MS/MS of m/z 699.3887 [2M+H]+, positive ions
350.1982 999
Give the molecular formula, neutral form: C20H23N5O
What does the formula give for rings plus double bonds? 12
Instrument: Bruker timsTOF Pro 2
Energy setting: 20 eV
Collision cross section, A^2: 249.7
